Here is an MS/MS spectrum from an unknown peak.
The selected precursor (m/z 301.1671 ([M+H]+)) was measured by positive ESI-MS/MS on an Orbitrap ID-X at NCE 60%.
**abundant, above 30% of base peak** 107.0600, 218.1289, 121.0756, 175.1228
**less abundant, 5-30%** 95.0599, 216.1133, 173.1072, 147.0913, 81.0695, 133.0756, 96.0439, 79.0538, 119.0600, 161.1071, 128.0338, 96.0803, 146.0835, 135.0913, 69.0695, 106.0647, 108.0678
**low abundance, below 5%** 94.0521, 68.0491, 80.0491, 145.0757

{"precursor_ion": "C16H21N4O2+", "formula": "C16H20N4O2", "smiles": "Cc1cc(C(=O)NCC2CCN(c3ccccn3)CC2)no1"}
